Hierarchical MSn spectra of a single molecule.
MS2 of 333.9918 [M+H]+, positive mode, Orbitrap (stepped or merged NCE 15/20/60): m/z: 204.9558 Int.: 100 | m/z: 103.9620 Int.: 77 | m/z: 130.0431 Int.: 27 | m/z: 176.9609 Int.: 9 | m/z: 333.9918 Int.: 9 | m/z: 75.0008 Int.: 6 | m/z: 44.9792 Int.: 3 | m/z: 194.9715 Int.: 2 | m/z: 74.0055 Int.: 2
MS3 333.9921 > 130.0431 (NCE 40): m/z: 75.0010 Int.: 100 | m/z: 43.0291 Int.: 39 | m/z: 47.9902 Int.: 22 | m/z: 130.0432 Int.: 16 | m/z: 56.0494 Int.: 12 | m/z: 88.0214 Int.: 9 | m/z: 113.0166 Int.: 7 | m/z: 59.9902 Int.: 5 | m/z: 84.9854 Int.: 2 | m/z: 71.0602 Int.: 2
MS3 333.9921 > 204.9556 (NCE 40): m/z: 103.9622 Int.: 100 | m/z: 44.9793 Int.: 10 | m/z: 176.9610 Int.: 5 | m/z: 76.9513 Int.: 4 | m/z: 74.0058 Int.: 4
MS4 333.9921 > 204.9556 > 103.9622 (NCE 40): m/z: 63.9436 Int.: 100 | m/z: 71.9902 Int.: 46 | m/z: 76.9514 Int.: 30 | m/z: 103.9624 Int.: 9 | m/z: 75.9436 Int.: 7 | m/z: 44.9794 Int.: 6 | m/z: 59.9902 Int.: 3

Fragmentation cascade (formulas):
C9H12N5OS4+ -(C5H4N2OS3)-> C4H8N3S+
C9H12N5OS4+ -(C4H7N3S)-> C5H5N2OS3+
What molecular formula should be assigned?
C9H11N5OS4
Can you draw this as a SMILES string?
n1c(SC)nsc1SCC(=O)Nc1nnc(CC)s1
